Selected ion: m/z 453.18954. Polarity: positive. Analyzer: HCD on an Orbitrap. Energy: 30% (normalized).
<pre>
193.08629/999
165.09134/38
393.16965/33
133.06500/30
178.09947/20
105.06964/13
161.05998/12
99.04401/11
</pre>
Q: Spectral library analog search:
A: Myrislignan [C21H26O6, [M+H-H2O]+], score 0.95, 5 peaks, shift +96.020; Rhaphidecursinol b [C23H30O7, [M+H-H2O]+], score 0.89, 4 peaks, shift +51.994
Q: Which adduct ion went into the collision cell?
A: [M+Na]+
Q: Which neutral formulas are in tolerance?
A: C19H31ClF4N2O2 (-1.6 ppm), C11H28F5N8O2P (+2.4 ppm), C24H30O7 (+2.7 ppm); 68 CHNOPSFCl formulas within 5 ppm
Q: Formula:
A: C24H30O7
Q: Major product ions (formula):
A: 193.08629 C11H13O3+; 165.09134 C10H13O2+
Q: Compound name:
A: Maceneolignan H
Q: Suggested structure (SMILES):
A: C=CCc1cc(OC)c(OC(C)C(OC(C)=O)c2ccc(OC)c(OC)c2)c(OC)c1
